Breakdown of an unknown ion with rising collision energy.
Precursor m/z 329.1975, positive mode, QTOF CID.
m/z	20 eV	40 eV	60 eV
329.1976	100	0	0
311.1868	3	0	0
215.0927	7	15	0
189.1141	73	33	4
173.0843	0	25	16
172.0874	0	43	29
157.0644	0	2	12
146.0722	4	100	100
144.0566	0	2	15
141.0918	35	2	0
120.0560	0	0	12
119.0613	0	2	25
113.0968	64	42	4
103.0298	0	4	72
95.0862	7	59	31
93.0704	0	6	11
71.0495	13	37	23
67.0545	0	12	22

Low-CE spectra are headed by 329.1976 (C18H25N4O2+); high-CE spectra are headed by 146.0722 (C8H8N3+).
adduct: [M+H]+
fragments: 215.0927 C11H11N4O+, 189.1141 C10H13N4+, 172.0874 C10H10N3+, 146.0722 C8H8N3+, 144.0566 C8H6N3+, 141.0918 C8H13O2+, 120.0560 C6H6N3+, 119.0613 C7H7N2+
formula: C18H24N4O2
smiles: CCC1OCCCC1C(=O)N1CCN(c2ccc(C#N)cn2)CC1
